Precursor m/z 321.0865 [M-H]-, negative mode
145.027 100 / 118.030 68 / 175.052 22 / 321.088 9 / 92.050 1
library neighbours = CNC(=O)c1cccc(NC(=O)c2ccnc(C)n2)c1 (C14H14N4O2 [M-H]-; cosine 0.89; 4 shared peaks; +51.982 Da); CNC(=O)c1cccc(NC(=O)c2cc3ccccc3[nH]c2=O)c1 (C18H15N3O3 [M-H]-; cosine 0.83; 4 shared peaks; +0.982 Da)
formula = C16H13F3N2O2
fragments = 175.052 C9H7N2O2-; 145.027 C7H4F3-; 118.030 C7H4NO-
smiles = CNC(=O)c1ccc(NC(=O)c2ccc(C(F)(F)F)cc2)cc1
instrument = Bruker timsTOF Pro 2
collision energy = 40 eV
ccs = 174.6
